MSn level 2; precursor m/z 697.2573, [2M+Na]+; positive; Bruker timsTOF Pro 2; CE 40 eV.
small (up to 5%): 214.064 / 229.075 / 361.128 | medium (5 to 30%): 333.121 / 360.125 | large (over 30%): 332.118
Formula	C18H16FN5O
Smiles	CC(C(=O)N1CCc2cccc(F)c21)n1nnc(-c2ccccc2)n1
